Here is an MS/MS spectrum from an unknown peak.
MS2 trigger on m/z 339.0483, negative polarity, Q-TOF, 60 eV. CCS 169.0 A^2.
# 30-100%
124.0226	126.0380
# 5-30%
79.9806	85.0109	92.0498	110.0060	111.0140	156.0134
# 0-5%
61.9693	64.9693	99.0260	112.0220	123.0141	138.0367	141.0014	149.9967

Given [M-H]-, one obtains M = 339.0483 + 1.0073 = 340.0556 Da.
At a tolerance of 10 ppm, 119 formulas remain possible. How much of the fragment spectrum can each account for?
C12H10F2N6O2S +0.5 ppm, 100%
C14H16N2O4S2 +1.3 ppm, 100%
C11H17FN2O5S2 -2.1 ppm, 100%
Candidate C14H16N2O4S2 preferred (+1.3 ppm, RDBE 8); candidates such as C12H10F2N6O2S achieve the same coverage only with more heteroatom kinds.
Formulas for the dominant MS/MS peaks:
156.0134 C6H6NO2S-, loss of C8H9NO2S
126.0380 C6H8NS-, loss of C8H7NO4S
124.0226 C6H6NS-, loss of C8H9NO4S
110.0060 C5H4NS-, loss of C9H11NO4S
99.0260 C5H7S-, loss of C9H8N2O4S
79.9806 H2NO2S-, loss of C14H13NO2S
Our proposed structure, CCc1cnc(CCNS(=O)(=O)c2cccc(C(=O)O)c2)s1, matches the formula C14H16N2O4S2.
